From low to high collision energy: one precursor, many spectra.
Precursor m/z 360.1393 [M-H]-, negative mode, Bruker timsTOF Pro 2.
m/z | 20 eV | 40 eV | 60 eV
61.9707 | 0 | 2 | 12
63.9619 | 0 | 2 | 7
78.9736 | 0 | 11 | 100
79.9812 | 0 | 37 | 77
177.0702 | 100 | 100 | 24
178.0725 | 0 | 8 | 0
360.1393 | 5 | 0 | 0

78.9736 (HNO2S-) becomes the base peak at high energy, while 177.0702 (C6H13N2O2S-) holds that role at low energy.
Which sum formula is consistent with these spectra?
C18H23N3O3S
Any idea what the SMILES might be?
C1CN(C(=O)NCc2ccc3ccccc3c2)CCC1CS(N)(=O)=O
